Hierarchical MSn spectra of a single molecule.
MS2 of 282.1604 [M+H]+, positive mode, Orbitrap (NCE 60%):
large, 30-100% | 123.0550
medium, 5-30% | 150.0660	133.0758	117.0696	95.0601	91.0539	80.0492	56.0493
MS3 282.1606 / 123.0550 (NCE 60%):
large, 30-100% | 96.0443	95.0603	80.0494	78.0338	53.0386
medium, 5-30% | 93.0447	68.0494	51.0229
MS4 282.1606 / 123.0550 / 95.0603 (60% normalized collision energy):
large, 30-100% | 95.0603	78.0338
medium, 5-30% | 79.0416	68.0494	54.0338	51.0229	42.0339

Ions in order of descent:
C17H20N3O+, minus C11H13N gives C6H7N2O+, minus CO gives C5H7N2+
Formula	C17H19N3O
Smiles	c1cc(N2CCC(c3ccccc3)CC2)c(C(N)=O)cn1
